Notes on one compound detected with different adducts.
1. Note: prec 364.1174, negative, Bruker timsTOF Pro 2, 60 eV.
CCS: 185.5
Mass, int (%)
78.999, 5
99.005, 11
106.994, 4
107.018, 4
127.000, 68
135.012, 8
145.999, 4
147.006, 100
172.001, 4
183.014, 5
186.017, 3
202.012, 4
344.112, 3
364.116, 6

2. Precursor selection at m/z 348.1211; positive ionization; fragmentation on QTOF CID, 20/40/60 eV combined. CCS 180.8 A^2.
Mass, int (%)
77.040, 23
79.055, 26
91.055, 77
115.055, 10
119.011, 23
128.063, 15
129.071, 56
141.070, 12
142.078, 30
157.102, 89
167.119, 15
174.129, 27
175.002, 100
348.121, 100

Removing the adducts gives 365.1247 from 364.1174 as [M-H]-; 365.1244 from 348.1211 as [M+H-H2O]+.
Q: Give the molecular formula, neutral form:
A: C19H18F3NO3
Q: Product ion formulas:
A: from the [M-H]- precursor, 183.014 C8H3F2NO2-; 172.001 C7HF3NO-; 147.006 C6H2F3O-; 127.000 C6HF2O-; 99.005 C5HF2-
Q: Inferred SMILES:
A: C12C3CC4C5CC(C41)C2C(O)(CNC(=O)c1cc(F)c(F)c(O)c1F)C53
Q: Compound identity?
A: 2,4,5-trifluoro-3-hydroxy-N-({8-hydroxypentacyclo[5.4.0.0^{2,6}.0^{3,10}.0^{5,9}]undecan-8-yl}methyl)benzamide
